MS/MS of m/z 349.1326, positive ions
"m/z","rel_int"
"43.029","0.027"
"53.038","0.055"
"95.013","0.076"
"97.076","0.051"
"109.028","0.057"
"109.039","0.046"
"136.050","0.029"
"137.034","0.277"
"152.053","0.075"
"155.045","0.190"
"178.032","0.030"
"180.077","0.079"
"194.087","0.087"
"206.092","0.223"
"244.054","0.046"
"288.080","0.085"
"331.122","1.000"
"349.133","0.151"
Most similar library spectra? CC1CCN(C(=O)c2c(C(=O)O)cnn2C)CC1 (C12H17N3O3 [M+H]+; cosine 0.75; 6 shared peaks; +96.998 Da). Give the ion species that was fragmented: [M+H]+. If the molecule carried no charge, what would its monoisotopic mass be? 348.1256. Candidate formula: C16H20N4O3S. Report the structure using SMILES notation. c1(C(O)CN2CCN(C(=O)c3ccc(=O)n(C)n3)CC2)cccs1. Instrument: Orbitrap ID-X, MSn scans merged into one pseudo-MS2. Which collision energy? NCE 15/20/40/60 merged.
